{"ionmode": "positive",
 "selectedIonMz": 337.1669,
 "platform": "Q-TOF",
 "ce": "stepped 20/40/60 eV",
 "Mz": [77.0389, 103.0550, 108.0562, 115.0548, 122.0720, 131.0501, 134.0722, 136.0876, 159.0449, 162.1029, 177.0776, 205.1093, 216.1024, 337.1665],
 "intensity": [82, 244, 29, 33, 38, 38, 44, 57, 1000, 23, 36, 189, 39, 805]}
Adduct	[M+H]+
Candidate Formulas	C19H20N4O2 (+3.0 ppm), C10H23F3N4O5 (-7.2 ppm), C16H26F2O3S (+7.6 ppm); 41 CHNOPSFCl formulas within 10 ppm
Formula	C19H20N4O2
Precursor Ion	C19H21N4O2+
Fragments	205.1093 C10H13N4O+, 159.0449 C10H7O2+, 136.0876 C7H10N3+, 103.0550 C8H7+, 77.0389 C6H5+
Groups	amide, benzene ring, furan
Smiles	Cc1c(C(=O)N2CCCN(c3cccnn3)CC2)oc2ccccc12
Name	1-(3-methyl-1-benzofuran-2-carbonyl)-4-(pyridazin-3-yl)-1,4-diazepane
